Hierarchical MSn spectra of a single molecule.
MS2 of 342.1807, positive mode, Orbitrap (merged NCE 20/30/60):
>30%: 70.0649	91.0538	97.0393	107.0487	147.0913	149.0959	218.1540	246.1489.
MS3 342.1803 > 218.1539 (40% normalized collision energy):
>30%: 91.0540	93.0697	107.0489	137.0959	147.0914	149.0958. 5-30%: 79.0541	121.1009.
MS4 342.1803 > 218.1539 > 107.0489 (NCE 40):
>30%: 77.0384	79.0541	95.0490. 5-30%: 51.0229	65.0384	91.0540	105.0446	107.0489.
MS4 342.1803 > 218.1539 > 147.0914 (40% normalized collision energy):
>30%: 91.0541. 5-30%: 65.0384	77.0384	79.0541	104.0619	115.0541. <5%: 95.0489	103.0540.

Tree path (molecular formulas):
C19H24N3O3+ -(C5H4N2O2)-> C14H20NO+ -(C7H13N)-> C7H7O+
- Anyone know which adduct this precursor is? [M+H]+
- what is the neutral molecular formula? C19H23N3O3
- Connectivity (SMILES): CC(C)c1ccc(OCC(=O)N2CCC(Oc3ncccn3)C2)cc1
